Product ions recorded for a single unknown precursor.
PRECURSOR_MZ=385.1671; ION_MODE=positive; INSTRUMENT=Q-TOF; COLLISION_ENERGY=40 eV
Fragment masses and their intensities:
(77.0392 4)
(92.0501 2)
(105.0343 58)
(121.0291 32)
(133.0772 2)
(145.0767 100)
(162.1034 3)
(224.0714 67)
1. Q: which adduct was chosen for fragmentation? [M+H]+
2. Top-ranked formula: C23H20N4O2
3. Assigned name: 4-benzamido-N-[2-(1H-1,3-benzodiazol-2-yl)ethyl]benzamide
4. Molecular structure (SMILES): O=C(NCCc1nc2ccccc2[nH]1)c1ccc(NC(=O)c2ccccc2)cc1
